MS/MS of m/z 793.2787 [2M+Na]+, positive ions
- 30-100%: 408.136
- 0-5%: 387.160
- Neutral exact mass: 385.1460
- Anyone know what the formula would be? C20H23N3O3S
- Which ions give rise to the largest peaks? 408.136 C20H23N3NaO3S+
- Which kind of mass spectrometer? Bruker timsTOF Pro 2
- Collision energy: 20 eV
- CCS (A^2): 263.5
